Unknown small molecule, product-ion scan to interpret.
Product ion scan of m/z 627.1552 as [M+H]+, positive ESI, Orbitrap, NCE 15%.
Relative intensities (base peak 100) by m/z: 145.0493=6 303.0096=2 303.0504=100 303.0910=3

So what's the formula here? C27H30O17
Output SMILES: OCC1OC(Oc2c(-c3ccc(O)c(O)c3)oc3cc(O)cc(O)c3c2=O)C(O)C(O)C1OC1OC(CO)C(O)C(O)C1O
